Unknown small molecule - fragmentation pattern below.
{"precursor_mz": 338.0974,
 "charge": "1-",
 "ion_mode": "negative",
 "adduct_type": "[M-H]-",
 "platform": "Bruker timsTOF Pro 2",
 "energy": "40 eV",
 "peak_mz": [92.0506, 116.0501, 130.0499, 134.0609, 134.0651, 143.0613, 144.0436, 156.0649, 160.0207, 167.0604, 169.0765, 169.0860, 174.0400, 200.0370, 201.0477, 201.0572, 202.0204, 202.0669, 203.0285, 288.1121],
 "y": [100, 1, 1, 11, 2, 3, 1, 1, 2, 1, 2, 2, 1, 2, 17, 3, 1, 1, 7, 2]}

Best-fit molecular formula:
C18H17N3O2S
Write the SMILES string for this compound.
O=C(CS(=O)Cc1ccc(-n2cccn2)cc1)Nc1ccccc1
